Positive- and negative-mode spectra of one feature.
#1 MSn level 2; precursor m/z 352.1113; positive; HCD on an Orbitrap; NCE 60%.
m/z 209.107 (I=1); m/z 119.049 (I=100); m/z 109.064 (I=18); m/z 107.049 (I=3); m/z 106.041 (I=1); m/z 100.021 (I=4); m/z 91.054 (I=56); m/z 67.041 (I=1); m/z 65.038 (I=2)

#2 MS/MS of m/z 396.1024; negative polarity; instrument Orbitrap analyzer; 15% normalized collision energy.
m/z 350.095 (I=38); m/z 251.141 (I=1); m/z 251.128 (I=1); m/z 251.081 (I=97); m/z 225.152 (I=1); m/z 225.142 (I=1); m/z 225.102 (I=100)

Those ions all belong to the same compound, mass 351.1040 from 352.1113 as [M+H]+, 351.1042 from 396.1024 as [M+HCOO]-.
FORMULA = C19H17N3O2S
SMILES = Cc1ccccc1C(=O)Nc1ccccc1NC(=O)Nc1cccs1
